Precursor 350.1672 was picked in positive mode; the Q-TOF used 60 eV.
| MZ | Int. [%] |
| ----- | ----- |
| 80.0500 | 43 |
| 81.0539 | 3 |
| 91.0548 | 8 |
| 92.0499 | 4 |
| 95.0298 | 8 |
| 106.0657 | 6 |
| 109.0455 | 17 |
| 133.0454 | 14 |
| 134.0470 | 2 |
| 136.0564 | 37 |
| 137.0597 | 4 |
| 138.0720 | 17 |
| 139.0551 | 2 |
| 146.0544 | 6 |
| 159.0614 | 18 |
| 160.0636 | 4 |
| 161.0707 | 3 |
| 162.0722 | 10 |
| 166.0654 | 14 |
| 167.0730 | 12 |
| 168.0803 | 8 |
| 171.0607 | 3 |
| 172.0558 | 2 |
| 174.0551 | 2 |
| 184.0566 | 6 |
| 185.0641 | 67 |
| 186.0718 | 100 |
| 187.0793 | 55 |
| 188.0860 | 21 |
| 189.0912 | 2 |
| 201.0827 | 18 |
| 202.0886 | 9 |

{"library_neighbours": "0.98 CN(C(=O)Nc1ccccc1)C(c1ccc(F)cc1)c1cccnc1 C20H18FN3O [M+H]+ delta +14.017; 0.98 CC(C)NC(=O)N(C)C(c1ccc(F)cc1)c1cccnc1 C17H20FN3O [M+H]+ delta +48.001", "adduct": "[M+H]+", "candidate_formulas": "C21H20FN3O (+2.5 ppm), C17H29Cl2NO2 (+6.8 ppm), C15H25ClFN3O3 (+8.8 ppm); 50 CHNOPSFCl formulas within 10 ppm", "formula": "C21H20FN3O", "precursor_ion": "C21H21FN3O+", "groups": "urea, benzene ring, pyridine, aryl fluoride", "smiles": "Cc1ccccc1NC(=O)N(C)C(c1ccc(F)cc1)c1cccnc1"}
